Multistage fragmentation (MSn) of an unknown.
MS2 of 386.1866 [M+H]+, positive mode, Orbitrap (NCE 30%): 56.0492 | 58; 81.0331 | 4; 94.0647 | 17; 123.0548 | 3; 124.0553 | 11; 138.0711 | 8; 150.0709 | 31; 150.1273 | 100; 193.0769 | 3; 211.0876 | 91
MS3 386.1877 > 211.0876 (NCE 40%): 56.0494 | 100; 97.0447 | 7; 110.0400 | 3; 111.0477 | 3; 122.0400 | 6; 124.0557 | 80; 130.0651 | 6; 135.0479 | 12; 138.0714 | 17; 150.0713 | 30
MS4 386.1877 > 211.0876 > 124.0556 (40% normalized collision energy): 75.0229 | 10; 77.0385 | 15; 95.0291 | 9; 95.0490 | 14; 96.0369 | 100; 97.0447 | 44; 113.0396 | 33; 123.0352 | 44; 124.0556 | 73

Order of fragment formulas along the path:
C21H25FN3O3+ -(C11H13NO)-> C10H12FN2O2+ -(C3H5NO2)-> C7H7FN+
1. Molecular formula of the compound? C21H24FN3O3
2. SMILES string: CC(C)(C)c1ccc(NC(=O)NCC2CN(c3ccc(F)cc3)C(=O)O2)cc1
